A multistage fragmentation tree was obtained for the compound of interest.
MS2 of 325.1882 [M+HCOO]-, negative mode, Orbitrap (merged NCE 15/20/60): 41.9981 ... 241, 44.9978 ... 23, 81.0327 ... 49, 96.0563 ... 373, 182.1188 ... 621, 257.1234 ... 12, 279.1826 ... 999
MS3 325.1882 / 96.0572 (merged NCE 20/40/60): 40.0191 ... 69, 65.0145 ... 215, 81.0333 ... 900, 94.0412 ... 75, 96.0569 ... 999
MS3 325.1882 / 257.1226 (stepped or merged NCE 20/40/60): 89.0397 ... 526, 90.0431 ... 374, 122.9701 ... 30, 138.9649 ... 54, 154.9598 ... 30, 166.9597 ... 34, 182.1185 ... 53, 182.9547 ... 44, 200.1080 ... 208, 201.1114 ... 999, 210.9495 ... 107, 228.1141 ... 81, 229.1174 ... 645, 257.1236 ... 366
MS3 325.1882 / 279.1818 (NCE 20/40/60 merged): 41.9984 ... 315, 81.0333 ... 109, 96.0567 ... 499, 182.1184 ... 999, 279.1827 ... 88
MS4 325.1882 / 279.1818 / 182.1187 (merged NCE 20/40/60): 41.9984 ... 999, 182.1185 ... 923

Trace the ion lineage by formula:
C15H25N4O4-, minus C11H19NO4 gives C4H6N3-
C15H25N4O4-, minus CH2O2 gives C14H23N4O2-, minus C4H7N3 gives C10H16NO2-
Formula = C14H24N4O2
Smiles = Cn1nccc1NC(=O)NC(C)(CO)C1CCCCC1
